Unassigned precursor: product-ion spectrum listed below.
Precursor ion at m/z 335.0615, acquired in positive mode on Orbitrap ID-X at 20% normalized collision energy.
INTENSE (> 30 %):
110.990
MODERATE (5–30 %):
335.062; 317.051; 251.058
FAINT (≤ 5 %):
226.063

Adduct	[M+H]+
Formula	C16H15ClN2O2S
Smiles	O=C(NCC1CC(=O)N(c2ccc(Cl)cc2)C1)c1cccs1
